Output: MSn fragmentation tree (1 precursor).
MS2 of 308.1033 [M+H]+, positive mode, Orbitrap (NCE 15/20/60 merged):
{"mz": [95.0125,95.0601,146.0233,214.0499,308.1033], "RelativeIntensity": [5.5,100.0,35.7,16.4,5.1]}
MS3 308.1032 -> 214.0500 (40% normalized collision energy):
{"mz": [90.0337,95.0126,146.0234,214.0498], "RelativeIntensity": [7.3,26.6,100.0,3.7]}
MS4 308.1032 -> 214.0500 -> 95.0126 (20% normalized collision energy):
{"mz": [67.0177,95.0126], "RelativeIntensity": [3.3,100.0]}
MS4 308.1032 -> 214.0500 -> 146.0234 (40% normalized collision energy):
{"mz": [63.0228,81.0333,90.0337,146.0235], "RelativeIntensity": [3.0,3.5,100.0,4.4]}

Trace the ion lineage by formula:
C17H14N3O3+ -(C5H6N2)-> C12H8NO3+ -(C7H5NO)-> C5H3O2+
C17H14N3O3+ -(C5H6N2)-> C12H8NO3+ -(C4H4O)-> C8H4NO2+
Which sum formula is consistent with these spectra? C17H13N3O3
Putative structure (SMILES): O=C(Nc1ccccc1C(=O)Nc1ccncc1)c1ccco1
